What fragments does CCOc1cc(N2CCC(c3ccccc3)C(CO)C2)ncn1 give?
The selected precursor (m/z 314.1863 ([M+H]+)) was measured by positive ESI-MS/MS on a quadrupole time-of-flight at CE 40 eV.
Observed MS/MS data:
strong (>30%): 138.0666 [C6H8N3O+] 164.0822 [C8H10N3O+] 286.1554 [C16H20N3O2+]
medium (5-30%): 91.0548 [C7H7+] 95.0245 [C4H3N2O+] 117.0704 [C9H9+] 124.0511 [C5H6N3O+] 129.0702 [C10H9+] 166.0980 [C8H12N3O+] 268.1450 [C16H18N3O+] 314.1872 [C18H24N3O2+]
weak (<5%): 115.0548 [C9H7+] 131.0858 [C10H11+] 142.0780 [C11H10+] 143.0858 [C11H11+] 145.1016 [C11H13+] 150.0664 [C7H8N3O+] 157.1016 [C12H13+] 192.1134 [C10H14N3O+] 242.1180
Ion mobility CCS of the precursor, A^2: 177.1
